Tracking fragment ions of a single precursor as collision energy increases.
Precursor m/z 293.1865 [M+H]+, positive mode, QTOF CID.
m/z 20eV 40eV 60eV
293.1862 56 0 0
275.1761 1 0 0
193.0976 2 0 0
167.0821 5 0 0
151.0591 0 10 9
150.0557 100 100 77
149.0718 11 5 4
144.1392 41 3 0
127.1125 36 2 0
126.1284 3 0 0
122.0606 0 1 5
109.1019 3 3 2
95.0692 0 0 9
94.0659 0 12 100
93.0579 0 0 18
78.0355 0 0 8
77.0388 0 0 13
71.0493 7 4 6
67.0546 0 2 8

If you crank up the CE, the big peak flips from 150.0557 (C8H8NO2+) to 94.0659 (C6H8N+).
1. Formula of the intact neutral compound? C16H24N2O3
2. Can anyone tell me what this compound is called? 4,6-dimethyl-2-oxo-N-[4-(oxolan-2-yl)butan-2-yl]-1,2-dihydropyridine-3-carboxamide
3. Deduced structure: Cc1cc(C)c(C(=O)NC(C)CCC2CCCO2)c(=O)[nH]1
